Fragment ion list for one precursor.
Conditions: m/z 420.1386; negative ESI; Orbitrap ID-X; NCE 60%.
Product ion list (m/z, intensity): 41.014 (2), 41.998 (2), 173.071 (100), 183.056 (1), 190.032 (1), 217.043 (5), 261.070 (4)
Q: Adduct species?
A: [M-H]-
Q: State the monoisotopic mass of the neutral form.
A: 421.1460
Q: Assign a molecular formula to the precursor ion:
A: C23H22N3O3S-
Q: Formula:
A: C23H23N3O3S
Q: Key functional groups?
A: amide, lactam, benzene ring, thiazole
Q: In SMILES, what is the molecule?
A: C1Oc2ccc(-c3nc(NC(=O)CCc4ccccc4)sc3C)cc2N(CC)C1=O
